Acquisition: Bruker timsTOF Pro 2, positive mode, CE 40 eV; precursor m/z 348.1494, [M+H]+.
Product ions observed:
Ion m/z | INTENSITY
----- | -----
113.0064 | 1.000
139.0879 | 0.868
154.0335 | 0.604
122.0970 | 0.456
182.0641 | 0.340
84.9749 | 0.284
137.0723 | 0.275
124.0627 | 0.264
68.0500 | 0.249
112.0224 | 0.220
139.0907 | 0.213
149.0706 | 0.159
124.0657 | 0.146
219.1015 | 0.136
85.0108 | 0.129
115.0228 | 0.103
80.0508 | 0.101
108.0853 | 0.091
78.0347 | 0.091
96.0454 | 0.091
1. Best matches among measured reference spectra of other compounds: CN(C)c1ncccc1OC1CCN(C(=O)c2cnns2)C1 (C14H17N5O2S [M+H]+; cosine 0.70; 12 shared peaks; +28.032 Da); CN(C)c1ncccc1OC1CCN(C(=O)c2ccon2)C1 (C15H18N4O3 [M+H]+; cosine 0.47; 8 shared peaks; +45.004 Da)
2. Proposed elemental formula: C16H21N5O2S
3. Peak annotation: 149.0706 C8H9N2O+, 139.0879 C7H11N2O+, 137.0723 C7H9N2O+, 122.0970 C8H12N+, 68.0500 C4H6N+
4. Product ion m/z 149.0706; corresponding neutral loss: C8H13N3OS
5. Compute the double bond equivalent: 9
6. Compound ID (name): 3-{[1-(4-ethyl-1,2,3-thiadiazole-5-carbonyl)pyrrolidin-3-yl]oxy}-N,N-dimethylpyridin-2-amine
7. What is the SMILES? CCc1nnsc1C(=O)N1CCC(Oc2cccnc2N(C)C)C1
